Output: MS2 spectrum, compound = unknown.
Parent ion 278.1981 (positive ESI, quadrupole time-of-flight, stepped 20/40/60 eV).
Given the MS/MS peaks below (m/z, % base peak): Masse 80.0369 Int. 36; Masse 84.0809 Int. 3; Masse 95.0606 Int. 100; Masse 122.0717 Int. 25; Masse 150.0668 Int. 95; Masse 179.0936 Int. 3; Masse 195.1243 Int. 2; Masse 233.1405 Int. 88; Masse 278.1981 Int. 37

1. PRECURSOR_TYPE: [M+H]+
2. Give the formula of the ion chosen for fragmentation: C14H24N5O+
3. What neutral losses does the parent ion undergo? C2H7N (dimethylamine or ethylamine) to 233.1405
4. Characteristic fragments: 84.0809 = tetrahydropyridinium (piperidine type)
5. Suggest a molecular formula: C14H23N5O
6. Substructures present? amide, tertiary amine, piperidine
7. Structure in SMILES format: CN(C)c1cnc(C(=O)N2CCCC(N(C)C)C2)cn1
